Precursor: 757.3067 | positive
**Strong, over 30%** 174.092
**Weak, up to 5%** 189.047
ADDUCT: [2M+H]+
FORMULA: C21H19FN4O2
PRECURSOR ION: C42H39F2N8O4+
SMILES: CC(NC(=O)c1ccn(-c2cccc(F)c2)n1)c1ccc2c(c1)CCC(=O)N2
INSTRUMENT: Bruker timsTOF Pro 2
COLLISION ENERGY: 60 eV
CCS: 285.6
